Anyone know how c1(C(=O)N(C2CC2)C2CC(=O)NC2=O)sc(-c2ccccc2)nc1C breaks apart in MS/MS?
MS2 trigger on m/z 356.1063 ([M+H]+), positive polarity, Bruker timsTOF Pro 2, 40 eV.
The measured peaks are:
**<5%** 215.067; 257.075; 229.044; 200.054; 201.055; 241.080
**5-30%** 176.053; 121.012; 356.107; 104.050; 203.077; 189.061; 202.065; 216.082; 259.090; 188.054
**>30%** 202.032; 175.046; 174.038; 243.059
Ion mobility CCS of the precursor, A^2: 186.8
